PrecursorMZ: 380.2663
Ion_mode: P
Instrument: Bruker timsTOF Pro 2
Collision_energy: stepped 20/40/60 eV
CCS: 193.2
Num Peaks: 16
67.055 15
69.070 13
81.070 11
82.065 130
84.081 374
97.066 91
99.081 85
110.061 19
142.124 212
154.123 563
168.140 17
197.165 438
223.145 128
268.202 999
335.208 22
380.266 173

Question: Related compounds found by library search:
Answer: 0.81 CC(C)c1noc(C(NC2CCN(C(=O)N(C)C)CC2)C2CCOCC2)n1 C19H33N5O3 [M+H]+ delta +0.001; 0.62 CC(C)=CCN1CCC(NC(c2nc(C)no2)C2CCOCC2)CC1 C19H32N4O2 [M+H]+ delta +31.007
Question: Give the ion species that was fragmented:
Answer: [M+H]+
Question: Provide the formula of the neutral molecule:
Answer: C19H33N5O3
Question: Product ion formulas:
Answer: 268.202 C14H26N3O2+, 197.165 C11H21N2O+, 154.123 C9H16NO+, 142.124 C8H16NO+, 84.081 C5H10N+
Question: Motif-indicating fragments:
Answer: 84.081 = tetrahydropyridinium (piperidine type)
Question: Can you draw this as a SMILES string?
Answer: C1(NC(c2nc(C(C)C)no2)C2CCOCC2)CCN(C(=O)NCC)CC1
Question: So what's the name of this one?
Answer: N-ethyl-4-{[(oxan-4-yl)[3-(propan-2-yl)-1,2,4-oxadiazol-5-yl]methyl]amino}piperidine-1-carboxamide
